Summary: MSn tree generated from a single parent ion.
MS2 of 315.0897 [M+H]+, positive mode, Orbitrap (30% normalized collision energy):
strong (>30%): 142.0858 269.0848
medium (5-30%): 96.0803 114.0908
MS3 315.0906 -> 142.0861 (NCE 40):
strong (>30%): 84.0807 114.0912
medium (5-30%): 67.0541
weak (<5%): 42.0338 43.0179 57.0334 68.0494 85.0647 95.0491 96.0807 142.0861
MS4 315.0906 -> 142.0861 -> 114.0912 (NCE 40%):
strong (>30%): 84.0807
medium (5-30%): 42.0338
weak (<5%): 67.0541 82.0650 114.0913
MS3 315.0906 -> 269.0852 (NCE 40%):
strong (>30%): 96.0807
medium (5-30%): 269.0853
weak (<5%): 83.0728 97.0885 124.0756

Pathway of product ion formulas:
C14H17ClFN2O3+ -(C7H5ClFNO)-> C7H12NO2+ -(CO)-> C6H12NO+
C14H17ClFN2O3+ -(CH2O2)-> C13H15ClFN2O+
- What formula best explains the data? C14H16ClFN2O3
- Please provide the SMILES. CC1(C(=O)O)CCCN1CC(=O)Nc1ccc(F)cc1Cl
